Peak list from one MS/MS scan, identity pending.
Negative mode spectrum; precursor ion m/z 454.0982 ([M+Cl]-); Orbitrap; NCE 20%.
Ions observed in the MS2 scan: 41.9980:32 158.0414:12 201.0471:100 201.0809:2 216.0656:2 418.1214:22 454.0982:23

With [M+Cl]- as the ion type, we get M = 454.0982 - 34.9694 = 419.1288.
Only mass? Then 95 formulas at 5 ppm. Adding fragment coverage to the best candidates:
C16H18FN9O2S -0.1 ppm, 100%
C20H19F2N3O5 -1.1 ppm, 100%
C23H18FN3O4 +1.6 ppm, 100%
On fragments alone C20H19F2N3O5 and C23H18FN3O4 are a draw. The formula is C20H19F2N3O5 (-1.1 ppm, RDBE 12).
Candidate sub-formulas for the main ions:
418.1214 C20H18F2N3O5-, loss of hydrogen chloride (ClH)
201.0471 C11H6FN2O-, loss of C9H13ClFNO4
41.9980 CNO-, loss of C19H19ClF2N2O4; cyanate
Verdict: O=C(Nc1ccc(OC(F)F)cc1)NC1CC(=O)N(c2ccc3c(c2)OCCO3)C1 (formula C20H19F2N3O5).
